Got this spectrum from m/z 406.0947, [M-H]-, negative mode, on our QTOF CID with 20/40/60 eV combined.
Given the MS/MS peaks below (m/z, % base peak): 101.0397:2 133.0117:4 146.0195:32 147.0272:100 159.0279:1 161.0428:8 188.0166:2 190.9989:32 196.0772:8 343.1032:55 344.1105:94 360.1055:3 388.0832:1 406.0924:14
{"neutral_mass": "407.1014", "precursor_ion": "C23H20NO2S2-", "fragments": "344.1105 C22H18NOS-, 343.1032 C22H17NOS-, 190.9989 C10H7S2-, 147.0272 C9H7S-, 146.0195 C9H6S-", "formula": "C23H21NO2S2", "rdbe": "14", "groups": "amide, benzene ring, thiophene", "smiles": "c12ccccc1sc(C(=O)NC(C)c1ccc3ccccc3c1)c2CS(C)=O"}
